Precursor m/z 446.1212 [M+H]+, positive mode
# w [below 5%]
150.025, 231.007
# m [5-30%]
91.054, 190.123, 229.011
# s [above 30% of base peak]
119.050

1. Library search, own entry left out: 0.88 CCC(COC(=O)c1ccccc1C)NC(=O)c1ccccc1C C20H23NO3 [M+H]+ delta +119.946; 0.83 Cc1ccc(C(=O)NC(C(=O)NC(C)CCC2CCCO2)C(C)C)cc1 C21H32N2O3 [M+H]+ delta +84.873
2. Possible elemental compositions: C15H28ClF4NO3S2 (+0.9 ppm), C21H23N3O4S2 (+2.1 ppm), C23H21F2NO4S (-4.5 ppm), C14H21F6NO8 (-7.2 ppm), C17H23F4NO6S (-9.7 ppm); 267 CHNOPSFCl formulas within 10 ppm
3. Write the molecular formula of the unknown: C21H23N3O4S2
4. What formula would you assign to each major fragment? 190.123 C12H16NO+; 119.050 C8H7O+; 91.054 C7H7+
5. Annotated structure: Cc1cccc(C(=O)NC(C(=O)Nc2nc3ccc(S(C)(=O)=O)cc3s2)C(C)C)c1
6. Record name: (2S)-N-(6-methanesulfonyl-1,3-benzothiazol-2-yl)-3-methyl-2-[(3-methylphenyl)formamido]butanamide
7. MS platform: Bruker timsTOF Pro 2
8. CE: 40 eV
9. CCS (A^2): 217.8
